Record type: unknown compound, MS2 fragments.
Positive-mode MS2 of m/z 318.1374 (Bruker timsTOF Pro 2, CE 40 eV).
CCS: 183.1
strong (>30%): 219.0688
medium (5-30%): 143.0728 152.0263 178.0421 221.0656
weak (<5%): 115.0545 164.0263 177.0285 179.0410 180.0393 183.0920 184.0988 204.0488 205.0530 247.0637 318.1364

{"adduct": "[M+H]+", "formula": "C17H20ClN3O", "smiles": "C=C(C)CNC(=O)Cc1c(C)nn(-c2ccc(Cl)cc2)c1C"}
